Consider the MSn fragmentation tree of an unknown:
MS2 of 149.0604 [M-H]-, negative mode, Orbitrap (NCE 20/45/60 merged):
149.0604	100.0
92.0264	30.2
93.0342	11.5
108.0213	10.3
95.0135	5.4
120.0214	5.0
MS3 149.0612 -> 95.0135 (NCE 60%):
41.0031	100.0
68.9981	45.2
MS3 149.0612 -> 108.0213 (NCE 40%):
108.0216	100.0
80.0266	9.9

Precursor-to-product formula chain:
C9H9O2- -(C4H6)-> C5H3O2-
C9H9O2- -(C3H5)-> C6H4O2-
1. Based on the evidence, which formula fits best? C9H10O2
2. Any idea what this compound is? 4'-Hydroxypropiophenone
3. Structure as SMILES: CCC(=O)c1ccc(O)cc1
